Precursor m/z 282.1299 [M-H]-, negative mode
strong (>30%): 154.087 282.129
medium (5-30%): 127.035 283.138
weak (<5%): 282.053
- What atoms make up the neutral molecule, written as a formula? C15H19F2NO2
- 2D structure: Cc1cc(C(=O)NC2CCCC2(C)CO)c(F)cc1F
- MS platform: Bruker timsTOF Pro 2
- CE: 20 eV
- CCS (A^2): 167.1
